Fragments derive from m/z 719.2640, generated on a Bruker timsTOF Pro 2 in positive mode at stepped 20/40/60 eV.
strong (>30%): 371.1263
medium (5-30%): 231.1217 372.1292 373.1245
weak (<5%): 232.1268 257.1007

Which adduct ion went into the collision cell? [2M+Na]+
MolecularFormula: C15H20N6O2S
Enter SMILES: Cn1ccnc(N2CCCC(NC(=O)NCc3cscn3)C2)c1=O
